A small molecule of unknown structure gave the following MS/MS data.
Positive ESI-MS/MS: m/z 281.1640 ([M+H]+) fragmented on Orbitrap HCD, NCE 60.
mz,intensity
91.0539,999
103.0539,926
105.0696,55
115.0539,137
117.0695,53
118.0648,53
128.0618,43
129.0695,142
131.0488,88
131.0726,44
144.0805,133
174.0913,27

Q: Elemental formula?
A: C18H20N2O
Q: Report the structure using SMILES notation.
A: NCCN(Cc1ccccc1)C(=O)C1Cc2ccccc21
